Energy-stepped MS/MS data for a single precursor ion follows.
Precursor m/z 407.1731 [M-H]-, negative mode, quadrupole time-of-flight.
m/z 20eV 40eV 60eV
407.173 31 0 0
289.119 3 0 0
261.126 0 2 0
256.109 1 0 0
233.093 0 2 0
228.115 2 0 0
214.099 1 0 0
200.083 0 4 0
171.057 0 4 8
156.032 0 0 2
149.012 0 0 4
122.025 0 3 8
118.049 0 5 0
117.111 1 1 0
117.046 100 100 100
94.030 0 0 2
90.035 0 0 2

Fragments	117.046 C7H5N2-
Formula	C22H24N4O4
Smiles	CCN(CC(=O)Nc1ccc2c(c1)OCCO2)C(C)C(=O)Nc1ccc(C#N)cc1
